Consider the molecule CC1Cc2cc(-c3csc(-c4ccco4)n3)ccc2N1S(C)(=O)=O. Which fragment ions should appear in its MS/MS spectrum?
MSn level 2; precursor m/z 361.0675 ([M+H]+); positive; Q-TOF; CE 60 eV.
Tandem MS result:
mz,intensity,formula
267.059,100,C15H11N2OS+
174.038,98,C10H8NS+
130.066,74,C9H8N+
173.030,68,
147.027,62,
239.064,31,C14H11N2S+
206.084,28,
241.055,23,C14H11NOS+
238.056,18,
175.037,16,
212.052,15,C13H10NS+
240.048,14,C14H10NOS+
172.022,14,C10H6NS+
115.055,10,C9H7+
213.058,8,
141.058,8,
Ion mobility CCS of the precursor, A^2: 186.4
